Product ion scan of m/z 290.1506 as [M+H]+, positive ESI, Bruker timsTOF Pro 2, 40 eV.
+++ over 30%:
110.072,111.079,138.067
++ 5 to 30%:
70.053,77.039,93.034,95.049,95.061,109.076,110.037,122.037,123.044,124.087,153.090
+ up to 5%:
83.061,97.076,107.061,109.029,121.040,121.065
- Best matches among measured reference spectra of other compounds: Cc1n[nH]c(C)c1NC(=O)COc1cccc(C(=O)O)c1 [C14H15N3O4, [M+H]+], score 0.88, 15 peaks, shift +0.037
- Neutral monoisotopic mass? 289.1426
- What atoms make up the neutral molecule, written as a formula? C15H19N3O3
- Which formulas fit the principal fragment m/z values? 138.067 C6H8N3O+; 111.079 C7H11O+; 110.072 C5H8N3+
- Structurally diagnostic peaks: 77.039 = phenyl
- What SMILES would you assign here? CCOc1ccccc1OCC(=O)Nc1c(C)n[nH]c1C
- Compound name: N-(3,5-dimethyl-1H-pyrazol-4-yl)-2-(2-ethoxyphenoxy)acetamide
